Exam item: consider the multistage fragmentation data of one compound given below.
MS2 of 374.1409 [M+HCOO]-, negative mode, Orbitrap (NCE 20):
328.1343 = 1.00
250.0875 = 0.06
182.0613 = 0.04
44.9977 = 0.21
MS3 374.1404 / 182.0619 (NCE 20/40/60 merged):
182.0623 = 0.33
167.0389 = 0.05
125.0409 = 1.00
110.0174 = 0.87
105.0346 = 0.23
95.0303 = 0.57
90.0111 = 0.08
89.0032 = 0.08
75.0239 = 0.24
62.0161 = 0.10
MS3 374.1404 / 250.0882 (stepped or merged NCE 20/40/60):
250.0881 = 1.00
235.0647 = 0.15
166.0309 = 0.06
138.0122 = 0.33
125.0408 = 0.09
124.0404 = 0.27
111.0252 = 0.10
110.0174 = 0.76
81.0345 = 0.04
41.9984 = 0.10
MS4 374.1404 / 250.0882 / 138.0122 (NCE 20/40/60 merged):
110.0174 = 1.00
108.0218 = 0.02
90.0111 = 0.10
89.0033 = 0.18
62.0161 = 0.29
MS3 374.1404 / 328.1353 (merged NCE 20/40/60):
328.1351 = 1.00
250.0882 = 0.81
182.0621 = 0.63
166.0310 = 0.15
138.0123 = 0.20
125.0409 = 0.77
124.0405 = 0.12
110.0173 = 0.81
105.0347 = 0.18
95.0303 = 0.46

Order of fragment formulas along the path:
C20H21FNO5-, minus C11H12O3 gives C9H9FNO2-
C20H21FNO5-, minus C7H8O2 gives C13H13FNO3-, minus C6H10NO gives C7H3FO2-
C20H21FNO5-, minus CH2O2 gives C19H19FNO3-
{"formula": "C19H20FNO3", "smiles": "O=C(NCC(O)(c1ccccc1)C1CC1)c1ccc(OC)c(F)c1", "name": "N-(2-cyclopropyl-2-hydroxy-2-phenylethyl)-3-fluoro-4-methoxybenzamide"}
